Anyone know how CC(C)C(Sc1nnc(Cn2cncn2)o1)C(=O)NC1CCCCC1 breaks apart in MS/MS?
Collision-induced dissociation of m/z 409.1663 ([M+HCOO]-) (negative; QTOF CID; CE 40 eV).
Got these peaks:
strong (>30%): 150.0417 [C5H4N5O-] 181.0062 [C7H5N2O2S-] 68.0260 [C2H2N3-] 107.0368 182.0129 [C5H4N5OS-] 363.1607 [C16H23N6O2S-] 198.0951 [C10H16NOS-] 281.0823 [C10H13N6O2S-] 172.0539 [C6H10N3OS-]
medium (5-30%): 213.1189 138.0001 [C6H4NOS-] 198.0348 125.0056 [C6H5OS-] 126.9840 109.9820 214.1307
Ion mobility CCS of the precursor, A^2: 192.1
